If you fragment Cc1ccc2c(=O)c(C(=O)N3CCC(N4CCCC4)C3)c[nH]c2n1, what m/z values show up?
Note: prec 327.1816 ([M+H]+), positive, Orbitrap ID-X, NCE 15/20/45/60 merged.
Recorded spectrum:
# Strong (> 30 %)
327.1827 [C18H23N4O2+] 187.0503 [C10H7N2O2+]
# Medium (5–30 %)
173.0711 159.0552 [C9H7N2O+] 113.1072 [C6H13N2+] 299.1509 [C16H19N4O2+] 141.1386 [C8H17N2+] 70.0651 [C4H8N+] 256.1084 [C14H14N3O2+]
# Weak (≤ 5 %)
131.0604 [C8H7N2+] 96.0806 [C6H10N+] 109.0760 [C6H9N2+] 124.1120 [C8H14N+] 186.0663 [C10H8N3O+]
